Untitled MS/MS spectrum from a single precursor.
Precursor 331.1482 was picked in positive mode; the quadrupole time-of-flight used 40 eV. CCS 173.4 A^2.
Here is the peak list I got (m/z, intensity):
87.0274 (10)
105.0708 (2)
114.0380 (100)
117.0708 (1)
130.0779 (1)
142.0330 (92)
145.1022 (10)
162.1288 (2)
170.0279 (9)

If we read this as [M+H]+, the neutral should be 331.1482 - 1.0073 = 330.1409 Da.
Formula: C18H22N2O2S, +2.2 ppm, RDBE 9 (one of 59 candidates at 10 ppm).
Proposed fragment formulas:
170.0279 C7H8NO2S+, loss of C11H15N
145.1022 C11H13+, loss of C7H10N2O2S
142.0330 C6H8NOS+, loss of C12H15NO
114.0380 C5H8NS+, loss of C13H15NO2
Candidate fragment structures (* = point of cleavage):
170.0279 *C(=O)Cn1c(C)c(C)sc1=O
145.1022 *CCCC(*)c1ccccc1C
142.0330 *Cn1c(C)c(C)sc1=O
What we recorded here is 4,5-dimethyl-3-{2-[2-(2-methylphenyl)pyrrolidin-1-yl]-2-oxoethyl}-2,3-dihydro-1,3-thiazol-2-one, with formula C18H22N2O2S and SMILES Cc1ccccc1C1CCCN1C(=O)Cn1c(C)c(C)sc1=O.
